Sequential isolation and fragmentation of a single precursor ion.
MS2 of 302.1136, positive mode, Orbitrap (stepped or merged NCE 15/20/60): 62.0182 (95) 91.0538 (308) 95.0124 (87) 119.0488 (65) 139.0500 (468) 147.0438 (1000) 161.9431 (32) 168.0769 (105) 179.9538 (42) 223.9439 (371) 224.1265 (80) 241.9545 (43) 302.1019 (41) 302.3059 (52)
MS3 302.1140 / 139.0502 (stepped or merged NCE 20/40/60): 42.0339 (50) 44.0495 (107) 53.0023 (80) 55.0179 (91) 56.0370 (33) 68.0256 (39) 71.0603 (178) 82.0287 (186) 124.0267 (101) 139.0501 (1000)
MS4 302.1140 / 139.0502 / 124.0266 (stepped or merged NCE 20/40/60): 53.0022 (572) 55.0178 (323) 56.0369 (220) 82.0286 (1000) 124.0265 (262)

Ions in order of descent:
C15H16N3O4+, minus C9H9NO2 gives C6H7N2O2+, minus CH3 gives C5H4N2O2+
Which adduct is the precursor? [M+H]+. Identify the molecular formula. C15H15N3O4. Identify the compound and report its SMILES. COc1nn(C)cc1C(=O)NCc1ccc(-c2ccco2)o1.
